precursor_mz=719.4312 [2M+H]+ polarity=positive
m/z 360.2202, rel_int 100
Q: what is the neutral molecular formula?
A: C19H26FN5O
Q: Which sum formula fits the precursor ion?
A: C38H53F2N10O2+
Q: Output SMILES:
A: Fc1cccc(C2(CNC(=O)NC(C)c3nncn3C)CCCCC2)c1
Q: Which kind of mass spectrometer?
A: Bruker timsTOF Pro 2
Q: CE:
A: 20 eV
Q: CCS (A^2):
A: 259.5
